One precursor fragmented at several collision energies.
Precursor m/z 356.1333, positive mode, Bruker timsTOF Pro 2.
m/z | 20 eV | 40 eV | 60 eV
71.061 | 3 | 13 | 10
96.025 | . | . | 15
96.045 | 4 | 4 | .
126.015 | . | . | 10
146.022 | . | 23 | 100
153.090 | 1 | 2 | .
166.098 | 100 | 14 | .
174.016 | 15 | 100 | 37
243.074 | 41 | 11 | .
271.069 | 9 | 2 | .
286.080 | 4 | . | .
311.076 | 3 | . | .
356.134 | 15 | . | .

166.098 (C8H12N3O+) rules the low-energy spectrum, and 146.022 (C6H3F3N+) rules the high-energy one.
- What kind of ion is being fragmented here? [M+H]+
- Major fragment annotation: 243.074 C11H10F3N2O+, 174.016 C7H3F3NO+, 166.098 C8H12N3O+, 146.022 C6H3F3N+
- MolecularFormula: C15H16F3N5O2
- SMILES: CN(C)c1noc(C2CCCN2C(=O)c2ccnc(C(F)(F)F)c2)n1
